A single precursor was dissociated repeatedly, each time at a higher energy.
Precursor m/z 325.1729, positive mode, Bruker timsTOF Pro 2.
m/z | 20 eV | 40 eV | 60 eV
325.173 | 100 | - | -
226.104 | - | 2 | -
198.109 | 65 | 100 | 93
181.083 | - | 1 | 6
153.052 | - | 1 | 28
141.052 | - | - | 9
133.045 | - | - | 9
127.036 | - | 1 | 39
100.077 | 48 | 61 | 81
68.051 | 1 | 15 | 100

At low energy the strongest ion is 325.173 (C17H23F2N2O2+), but at high energy 68.051 (C4H6N+) outgrows it.
{"adduct": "[M+H]+", "fragments": "198.109 C11H14F2N+, 153.052 C9H7F2+, 127.036 C7H5F2+, 100.077 C5H10NO+, 68.051 C4H6N+", "formula": "C17H22F2N2O2", "smiles": "COC1CNC(C(=O)N2CCC(c3ccc(F)c(F)c3)CC2)C1"}
